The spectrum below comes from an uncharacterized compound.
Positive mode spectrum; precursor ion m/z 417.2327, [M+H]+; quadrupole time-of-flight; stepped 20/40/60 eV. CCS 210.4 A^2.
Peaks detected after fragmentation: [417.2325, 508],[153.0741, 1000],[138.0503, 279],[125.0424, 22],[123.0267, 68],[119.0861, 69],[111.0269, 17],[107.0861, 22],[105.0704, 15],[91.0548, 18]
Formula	C22H32N4O2S
Smiles	CC(C)(C)c1ccc(CN2CCCC(n3ncc(N4CCOCC4)cc3=O)C2)s1
